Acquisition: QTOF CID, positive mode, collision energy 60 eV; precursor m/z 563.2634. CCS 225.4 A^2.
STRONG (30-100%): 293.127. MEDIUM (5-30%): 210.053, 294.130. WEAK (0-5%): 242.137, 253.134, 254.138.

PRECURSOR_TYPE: [2M+Na]+. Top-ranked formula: C16H18N2O2. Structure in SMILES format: Cc1ccc2cccc(C(=O)N3CCCC3CO)c2n1.
